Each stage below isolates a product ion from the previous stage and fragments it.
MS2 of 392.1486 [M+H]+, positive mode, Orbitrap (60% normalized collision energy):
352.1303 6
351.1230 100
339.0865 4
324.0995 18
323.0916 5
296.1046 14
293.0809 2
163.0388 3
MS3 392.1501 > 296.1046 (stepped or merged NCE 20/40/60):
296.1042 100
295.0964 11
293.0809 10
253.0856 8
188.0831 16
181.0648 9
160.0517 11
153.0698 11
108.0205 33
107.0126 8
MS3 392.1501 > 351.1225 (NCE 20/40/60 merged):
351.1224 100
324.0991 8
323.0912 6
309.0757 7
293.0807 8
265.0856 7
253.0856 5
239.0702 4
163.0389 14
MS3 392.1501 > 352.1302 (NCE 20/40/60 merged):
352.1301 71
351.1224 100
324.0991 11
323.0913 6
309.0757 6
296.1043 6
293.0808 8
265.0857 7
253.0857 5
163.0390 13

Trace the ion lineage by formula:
C23H22NO5+ -(C5H6NO)-> C18H16O4+
C23H22NO5+ -(C2H3N)-> C21H19O5+
C23H22NO5+ -(C2H2N)-> C21H20O5+
- What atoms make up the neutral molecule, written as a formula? C23H21NO5
- Which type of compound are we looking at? Isoflavonoids / Isoflav-2-enes
- In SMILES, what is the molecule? CCc1cc2c(=O)c(-c3ccc4c(c3)OCCCO4)c(C)oc2cc1OCC#N
